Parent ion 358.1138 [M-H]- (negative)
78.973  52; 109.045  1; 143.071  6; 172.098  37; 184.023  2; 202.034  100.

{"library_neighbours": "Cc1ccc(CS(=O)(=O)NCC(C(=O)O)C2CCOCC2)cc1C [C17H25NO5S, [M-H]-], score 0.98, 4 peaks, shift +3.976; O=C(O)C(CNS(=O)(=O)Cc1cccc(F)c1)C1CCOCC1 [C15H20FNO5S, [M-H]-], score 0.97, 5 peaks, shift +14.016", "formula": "C16H22FNO5S", "precursor_ion": "C16H21FNO5S-", "name": "3-[(3-fluoro-4-methylphenyl)methanesulfonamido]-2-(oxan-4-yl)propanoic acid", "smiles": "Cc1ccc(CS(=O)(=O)NCC(C(=O)O)C2CCOCC2)cc1F", "instrument": "Bruker timsTOF Pro 2", "collision_energy": "40 eV", "ccs": "182.2"}
